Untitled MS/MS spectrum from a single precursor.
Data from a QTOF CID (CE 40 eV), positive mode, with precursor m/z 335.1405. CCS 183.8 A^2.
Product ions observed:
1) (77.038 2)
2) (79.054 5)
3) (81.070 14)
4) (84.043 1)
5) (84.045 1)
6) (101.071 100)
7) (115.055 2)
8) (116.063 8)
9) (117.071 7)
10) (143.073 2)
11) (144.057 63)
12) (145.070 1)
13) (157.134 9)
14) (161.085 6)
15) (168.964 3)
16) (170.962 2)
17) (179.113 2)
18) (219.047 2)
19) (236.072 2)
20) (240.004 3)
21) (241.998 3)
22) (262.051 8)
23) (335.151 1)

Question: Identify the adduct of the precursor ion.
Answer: [M+Na]+
Question: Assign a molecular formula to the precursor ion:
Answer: C15H24N2NaO3S+
Question: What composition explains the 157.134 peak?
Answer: C8H17N2O+
Question: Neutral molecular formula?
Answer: C15H24N2O3S
Question: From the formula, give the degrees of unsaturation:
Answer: 5
Question: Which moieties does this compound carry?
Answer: urea; benzene ring
Question: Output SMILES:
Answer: Cc1ccc(S(=O)(=O)CC(C)NC(=O)NC(C)(C)C)cc1
